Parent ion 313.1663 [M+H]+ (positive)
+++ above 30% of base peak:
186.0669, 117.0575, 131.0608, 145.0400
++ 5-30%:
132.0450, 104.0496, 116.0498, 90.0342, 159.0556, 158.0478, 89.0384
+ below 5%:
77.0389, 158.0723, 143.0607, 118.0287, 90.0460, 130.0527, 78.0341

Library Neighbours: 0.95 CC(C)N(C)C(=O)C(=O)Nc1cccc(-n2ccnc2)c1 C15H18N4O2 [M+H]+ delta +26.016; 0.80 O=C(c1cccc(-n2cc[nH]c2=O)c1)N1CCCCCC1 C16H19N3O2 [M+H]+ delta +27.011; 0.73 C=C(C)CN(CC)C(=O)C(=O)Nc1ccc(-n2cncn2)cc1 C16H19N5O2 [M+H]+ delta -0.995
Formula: C17H20N4O2
Diagnostic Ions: 77.0389 = phenyl
Groups: amide, benzene ring, imidazole
Smiles: C=C(C)CN(CC)C(=O)C(=O)Nc1cccc(-n2ccnc2)c1
Name: N-ethyl-N'-[3-(1H-imidazol-1-yl)phenyl]-N-(2-methylprop-2-en-1-yl)ethanediamide
Instrument: Bruker timsTOF Pro 2
Collision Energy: 60 eV
Ccs: 186.9
